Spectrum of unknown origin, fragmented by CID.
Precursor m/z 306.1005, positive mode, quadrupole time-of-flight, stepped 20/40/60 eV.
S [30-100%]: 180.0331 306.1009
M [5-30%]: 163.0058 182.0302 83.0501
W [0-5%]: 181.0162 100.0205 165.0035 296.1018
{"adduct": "[M+H]+", "neutral_mass": "305.0931", "precursor_ion": "C15H17ClN3O2+", "fragments": "180.0331 C8H7ClN3+; 163.0058 C8H4ClN2+; 83.0501 C5H7O+", "formula": "C15H16ClN3O2", "rdbe": "9", "groups": "amide; pyridine; aryl chloride", "smiles": "O=C(CCC1CCOC1)Nc1ccc2cc(Cl)cnc2n1"}
